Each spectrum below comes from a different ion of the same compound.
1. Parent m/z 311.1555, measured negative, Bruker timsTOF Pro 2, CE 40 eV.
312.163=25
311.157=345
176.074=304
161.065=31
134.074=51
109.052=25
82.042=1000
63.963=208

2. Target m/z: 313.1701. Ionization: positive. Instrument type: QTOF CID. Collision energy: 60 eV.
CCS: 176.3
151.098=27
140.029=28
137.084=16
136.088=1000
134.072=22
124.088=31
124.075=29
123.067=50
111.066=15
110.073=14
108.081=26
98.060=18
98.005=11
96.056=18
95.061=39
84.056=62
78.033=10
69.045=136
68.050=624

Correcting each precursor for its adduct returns 312.1628 from 311.1555 as [M-H]-, 312.1628 from 313.1701 as [M+H]+.
Give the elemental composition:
C14H24N4O2S
Assign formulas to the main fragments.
from the [M+H]+ precursor, 136.088 C7H10N3+, 123.067 C5H7N4+, 95.061 C5H7N2+, 84.056 C3H6N3+, 68.050 C4H6N+
Proposed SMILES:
Cc1nc2n(n1)CCCC2NS(=O)(=O)CC1CCCCC1
What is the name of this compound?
1-cyclohexyl-N-{2-methyl-5H,6H,7H,8H-[1,2,4]triazolo[1,5-a]pyridin-8-yl}methanesulfonamide
